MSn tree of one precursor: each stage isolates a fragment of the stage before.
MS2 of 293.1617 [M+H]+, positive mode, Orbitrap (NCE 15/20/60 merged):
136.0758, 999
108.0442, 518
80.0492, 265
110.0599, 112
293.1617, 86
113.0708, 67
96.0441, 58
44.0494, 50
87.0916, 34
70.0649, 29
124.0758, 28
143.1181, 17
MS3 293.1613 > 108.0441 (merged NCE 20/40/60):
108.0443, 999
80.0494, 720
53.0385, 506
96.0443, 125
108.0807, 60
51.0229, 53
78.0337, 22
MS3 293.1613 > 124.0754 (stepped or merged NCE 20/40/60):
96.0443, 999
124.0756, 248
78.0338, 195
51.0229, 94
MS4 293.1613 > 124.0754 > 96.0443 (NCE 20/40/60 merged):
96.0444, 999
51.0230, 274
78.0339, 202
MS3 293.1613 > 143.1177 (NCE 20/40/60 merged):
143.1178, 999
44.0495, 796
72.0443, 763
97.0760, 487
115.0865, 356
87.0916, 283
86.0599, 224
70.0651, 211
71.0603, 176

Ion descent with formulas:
C14H21N4O3+ -(C8H15N3O2)-> C6H6NO+
C14H21N4O3+ -(C7H11N3O2)-> C7H10NO+ -(C2H4)-> C5H6NO+
Q: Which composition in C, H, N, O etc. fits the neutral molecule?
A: C14H20N4O3
Q: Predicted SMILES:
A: CCOc1ncccc1CNC(=O)N1CCNC(=O)C1C
